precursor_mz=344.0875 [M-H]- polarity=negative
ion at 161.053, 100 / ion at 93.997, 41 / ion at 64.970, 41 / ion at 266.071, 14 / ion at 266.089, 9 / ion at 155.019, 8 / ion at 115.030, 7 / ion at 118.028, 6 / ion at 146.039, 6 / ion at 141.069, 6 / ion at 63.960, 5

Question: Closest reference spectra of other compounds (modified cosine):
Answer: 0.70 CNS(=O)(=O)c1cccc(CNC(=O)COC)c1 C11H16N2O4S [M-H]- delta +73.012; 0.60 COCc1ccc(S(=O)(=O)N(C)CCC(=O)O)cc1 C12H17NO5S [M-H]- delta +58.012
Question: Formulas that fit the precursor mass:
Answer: C17H16FN3O2S (+0.1 ppm), C13H25Cl2NO3S (+4.5 ppm), C10H18F6NO3P (+5.6 ppm), C15H15F4N3S (+7.2 ppm), C14H20FN3O2S2 (-9.6 ppm); 82 CHNOPSFCl formulas within 10 ppm
Question: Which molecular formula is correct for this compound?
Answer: C17H16FN3O2S
Question: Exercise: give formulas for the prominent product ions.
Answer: 161.053 C9H6FN2-; 93.997 CH4NO2S-; 64.970 HO2S-
Question: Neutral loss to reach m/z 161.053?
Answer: C8H9NO2S
Question: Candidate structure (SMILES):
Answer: N(C)S(=O)(=O)c1cccc(CNc2ccnc3c(F)cccc23)c1
Question: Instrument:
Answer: Bruker timsTOF Pro 2
Question: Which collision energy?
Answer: 60 eV
Question: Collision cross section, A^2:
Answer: 185.4
